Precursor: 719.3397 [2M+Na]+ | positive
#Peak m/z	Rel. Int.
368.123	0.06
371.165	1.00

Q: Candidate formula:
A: C18H22F2N4O
Q: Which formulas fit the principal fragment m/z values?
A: 371.165 C18H22F2N4NaO+
Q: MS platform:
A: Bruker timsTOF Pro 2
Q: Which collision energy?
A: 20/40/60 eV combined
Q: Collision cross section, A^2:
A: 250.6
